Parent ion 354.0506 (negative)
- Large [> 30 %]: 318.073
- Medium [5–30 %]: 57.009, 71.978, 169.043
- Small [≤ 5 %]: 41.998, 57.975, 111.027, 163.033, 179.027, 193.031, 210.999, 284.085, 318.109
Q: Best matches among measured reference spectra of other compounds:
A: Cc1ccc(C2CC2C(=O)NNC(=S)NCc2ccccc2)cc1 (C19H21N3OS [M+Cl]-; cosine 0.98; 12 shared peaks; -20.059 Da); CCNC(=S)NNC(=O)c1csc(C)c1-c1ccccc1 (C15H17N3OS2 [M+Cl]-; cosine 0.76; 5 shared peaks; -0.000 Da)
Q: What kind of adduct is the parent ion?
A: [M+Cl]-
Q: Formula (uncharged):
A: C15H17N3OS2
Q: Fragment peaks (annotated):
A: 318.073 C15H16N3OS2-; 71.978 CN2S-; 57.975 CNS-; 57.009 CHN2O-
Q: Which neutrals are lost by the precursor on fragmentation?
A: ClH (hydrogen chloride) to 318.073
Q: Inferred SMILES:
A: CCc1cc(C(=O)NNC(=S)NCc2ccccc2)cs1
Q: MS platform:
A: Orbitrap ID-X
Q: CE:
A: NCE 15/20/60 merged
